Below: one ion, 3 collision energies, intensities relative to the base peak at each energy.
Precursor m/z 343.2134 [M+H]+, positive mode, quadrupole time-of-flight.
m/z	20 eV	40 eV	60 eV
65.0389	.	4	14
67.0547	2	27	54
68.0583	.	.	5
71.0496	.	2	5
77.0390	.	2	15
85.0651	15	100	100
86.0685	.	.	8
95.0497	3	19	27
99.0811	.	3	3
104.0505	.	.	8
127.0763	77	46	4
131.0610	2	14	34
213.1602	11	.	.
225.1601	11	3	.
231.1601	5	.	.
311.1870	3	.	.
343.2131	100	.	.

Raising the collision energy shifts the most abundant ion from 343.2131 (C19H27N4O2+) to 85.0651 (C5H9O+).
Which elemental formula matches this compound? C19H26N4O2
Report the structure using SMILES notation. COCCC1(C(=O)N2CCN(Cc3nc4ccccc4[nH]3)CC2)CC1
